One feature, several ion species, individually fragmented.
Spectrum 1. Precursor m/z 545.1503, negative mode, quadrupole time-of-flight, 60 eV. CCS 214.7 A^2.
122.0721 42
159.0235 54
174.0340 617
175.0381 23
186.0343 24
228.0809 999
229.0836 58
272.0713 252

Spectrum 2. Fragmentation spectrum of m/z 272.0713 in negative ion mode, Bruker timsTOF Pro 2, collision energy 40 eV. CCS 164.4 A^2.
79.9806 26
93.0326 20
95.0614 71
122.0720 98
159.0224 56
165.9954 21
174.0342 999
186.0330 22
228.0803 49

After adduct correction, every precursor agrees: 273.0788 from 545.1503 as [2M-H]-, 273.0786 from 272.0713 as [M-H]-.
formula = C10H15N3O4S
fragments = from the [M-H]- precursor, 228.0803 C9H14N3O2S-; 174.0342 C5H8N3O2S-; 159.0224 C5H7N2O2S-; 95.0614 C5H7N2-
smiles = Cc1nc(S(=O)(=O)N2CCC(C(=O)O)C2)cn1C
